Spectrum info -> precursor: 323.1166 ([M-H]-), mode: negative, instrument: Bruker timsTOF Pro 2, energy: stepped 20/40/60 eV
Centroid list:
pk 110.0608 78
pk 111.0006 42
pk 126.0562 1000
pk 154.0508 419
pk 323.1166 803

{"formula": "C16H21ClN2O3", "precursor_ion": "C16H20ClN2O3-", "fragments": "154.0508 C7H8NO3-; 126.0562 C6H8NO2-; 111.0006 C6H4Cl-; 110.0608 C6H8NO-", "name": "(2R)-1-({[1-(4-chlorophenyl)ethyl](methyl)carbamoyl}methyl)pyrrolidine-2-carboxylic acid", "smiles": "CC(c1ccc(Cl)cc1)N(C)C(=O)CN1CCCC1C(=O)O"}
